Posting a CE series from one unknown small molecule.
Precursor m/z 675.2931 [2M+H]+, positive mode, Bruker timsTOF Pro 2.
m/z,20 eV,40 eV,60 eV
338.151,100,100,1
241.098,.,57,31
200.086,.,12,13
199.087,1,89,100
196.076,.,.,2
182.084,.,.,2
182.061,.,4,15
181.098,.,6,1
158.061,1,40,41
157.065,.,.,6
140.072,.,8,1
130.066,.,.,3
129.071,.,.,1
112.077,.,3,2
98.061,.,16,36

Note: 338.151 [C19H20N3O3+] is the top peak at low CE, replaced by 199.087 [C12H11N2O+] once the energy is high.
1. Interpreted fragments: 338.151 C19H20N3O3+; 241.098 C14H13N2O2+; 199.087 C12H11N2O+; 98.061 C5H8NO+
2. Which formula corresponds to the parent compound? C19H19N3O3
3. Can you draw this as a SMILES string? O=C1CCCC(Cc2nc(COc3ccc4ccccc4c3)no2)N1
